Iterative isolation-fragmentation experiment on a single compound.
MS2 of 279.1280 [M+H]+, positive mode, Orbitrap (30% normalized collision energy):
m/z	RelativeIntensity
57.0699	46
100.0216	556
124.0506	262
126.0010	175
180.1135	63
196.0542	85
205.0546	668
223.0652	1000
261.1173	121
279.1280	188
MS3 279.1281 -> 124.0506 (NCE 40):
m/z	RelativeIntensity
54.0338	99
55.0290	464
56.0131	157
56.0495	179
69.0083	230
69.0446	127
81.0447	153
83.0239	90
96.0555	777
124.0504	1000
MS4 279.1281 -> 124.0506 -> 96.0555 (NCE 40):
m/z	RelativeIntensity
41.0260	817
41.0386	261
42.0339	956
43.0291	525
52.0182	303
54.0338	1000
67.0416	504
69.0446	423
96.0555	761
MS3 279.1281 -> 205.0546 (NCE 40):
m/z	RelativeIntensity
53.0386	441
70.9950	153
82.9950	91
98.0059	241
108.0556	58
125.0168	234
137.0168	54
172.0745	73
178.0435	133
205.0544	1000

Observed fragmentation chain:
C13H19N4OS+ -(C8H13NS)-> C5H6N3O+ -(CO)-> C4H6N3+
C13H19N4OS+ -(C4H10O)-> C9H9N4S+
{"formula": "C13H18N4OS", "smiles": "CCC(C)n1nc(NC(=O)c2scnc2C)cc1C"}
